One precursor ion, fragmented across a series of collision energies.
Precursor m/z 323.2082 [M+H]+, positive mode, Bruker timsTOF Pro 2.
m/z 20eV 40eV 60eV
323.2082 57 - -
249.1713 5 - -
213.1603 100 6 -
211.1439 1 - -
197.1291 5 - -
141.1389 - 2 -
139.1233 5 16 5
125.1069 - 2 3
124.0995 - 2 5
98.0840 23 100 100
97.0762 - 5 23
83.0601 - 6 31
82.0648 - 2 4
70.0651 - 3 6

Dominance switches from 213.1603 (C11H21N2O2+) to 98.0840 (C5H10N2+) across the collision energy range.
Q: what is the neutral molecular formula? C16H26N4O3. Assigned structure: c1(C2CC2)nc(CN2CCN(C(CC)C(=O)OCC)CC2)no1. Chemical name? ethyl 2-{4-[(5-cyclopropyl-1,2,4-oxadiazol-3-yl)methyl]piperazin-1-yl}butanoate.
